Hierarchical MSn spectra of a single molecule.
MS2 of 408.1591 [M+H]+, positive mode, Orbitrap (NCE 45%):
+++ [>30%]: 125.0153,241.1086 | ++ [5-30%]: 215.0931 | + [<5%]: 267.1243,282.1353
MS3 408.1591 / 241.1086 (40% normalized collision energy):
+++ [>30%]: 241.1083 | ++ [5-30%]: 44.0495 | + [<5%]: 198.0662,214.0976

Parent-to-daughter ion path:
C22H23ClN5O+, minus C9H10ClN gives C13H13N4O+
{"formula": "C22H22ClN5O", "smiles": "Cc1cc(C)c2c(n1)oc1c(N3CCN(Cc4ccc(Cl)cc4)CC3)ncnc12"}
